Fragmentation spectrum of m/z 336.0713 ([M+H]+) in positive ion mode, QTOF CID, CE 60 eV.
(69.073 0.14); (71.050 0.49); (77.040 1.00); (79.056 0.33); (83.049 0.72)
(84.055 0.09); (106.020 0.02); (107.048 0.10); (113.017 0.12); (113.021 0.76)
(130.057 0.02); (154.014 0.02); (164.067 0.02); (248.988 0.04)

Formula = C13H15F2NO5S
Precursor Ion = C13H16F2NO5S+
Smiles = O=C(O)CC1(NS(=O)(=O)c2ccc(F)c(F)c2)CCOCC1
Name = 2-[4-(3,4-difluorobenzenesulfonamido)oxan-4-yl]acetic acid
